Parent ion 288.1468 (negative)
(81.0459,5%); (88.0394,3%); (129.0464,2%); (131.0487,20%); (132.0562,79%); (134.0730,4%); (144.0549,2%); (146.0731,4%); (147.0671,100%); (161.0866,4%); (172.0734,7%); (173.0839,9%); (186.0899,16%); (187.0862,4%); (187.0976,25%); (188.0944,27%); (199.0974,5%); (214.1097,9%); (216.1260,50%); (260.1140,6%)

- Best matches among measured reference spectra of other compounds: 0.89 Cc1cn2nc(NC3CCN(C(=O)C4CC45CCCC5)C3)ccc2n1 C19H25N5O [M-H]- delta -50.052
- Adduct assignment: [M-H]-
- Neutral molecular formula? C14H19N5O2
- Main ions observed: 216.1260 C11H14N5-, 147.0671 C7H7N4-, 132.0562 C7H6N3-
- Notes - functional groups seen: amide, methoxy, pyrrolidine, imidazole
- Tentative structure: COCC(=O)N1CCC(Nc2ccc3nc(C)cn3n2)C1
- Which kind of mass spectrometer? Bruker timsTOF Pro 2
- CE: 40 eV
- CCS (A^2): 173.8
